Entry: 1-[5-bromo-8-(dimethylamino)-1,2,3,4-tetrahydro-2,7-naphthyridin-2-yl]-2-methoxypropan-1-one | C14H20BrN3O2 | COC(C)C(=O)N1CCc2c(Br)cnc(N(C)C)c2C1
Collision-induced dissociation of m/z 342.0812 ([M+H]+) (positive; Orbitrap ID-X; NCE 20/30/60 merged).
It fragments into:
59.049 91
117.057 15
146.084 18
176.118 26
177.126 24
225.003 18
227.018 19
231.137 18
239.018 35
254.029 20
256.045 57
342.082 100
